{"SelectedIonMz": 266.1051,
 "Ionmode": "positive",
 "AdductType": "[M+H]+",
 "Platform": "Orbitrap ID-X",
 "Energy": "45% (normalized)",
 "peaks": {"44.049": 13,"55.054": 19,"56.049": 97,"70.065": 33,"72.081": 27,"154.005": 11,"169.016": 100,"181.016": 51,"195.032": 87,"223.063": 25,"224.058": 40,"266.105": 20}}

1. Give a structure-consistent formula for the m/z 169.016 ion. C7H6ClN2O+
2. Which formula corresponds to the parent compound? C13H16ClN3O
3. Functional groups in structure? secondary amine, aniline nitrogen, benzene ring, aryl chloride
4. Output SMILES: CC1CCN(c2nc3cc(Cl)ccc3o2)CCN1
